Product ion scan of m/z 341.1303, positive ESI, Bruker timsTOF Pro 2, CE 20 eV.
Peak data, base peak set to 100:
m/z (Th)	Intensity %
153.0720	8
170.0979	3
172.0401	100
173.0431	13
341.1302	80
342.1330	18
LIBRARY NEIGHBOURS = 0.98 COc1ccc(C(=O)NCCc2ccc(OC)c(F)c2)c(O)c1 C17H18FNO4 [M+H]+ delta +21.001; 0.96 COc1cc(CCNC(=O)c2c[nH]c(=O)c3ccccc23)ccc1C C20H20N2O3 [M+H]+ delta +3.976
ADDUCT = [M+H]+
FORMULA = C19H17FN2O3
GROUPS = amide, methoxy, benzene ring, pyridine, aryl fluoride
NAME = N-[2-(4-fluoro-3-methoxyphenyl)ethyl]-1-oxo-1,2-dihydroisoquinoline-4-carboxamide
SMILES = c1(C(=O)NCCc2ccc(F)c(OC)c2)c[nH]c(=O)c2ccccc12
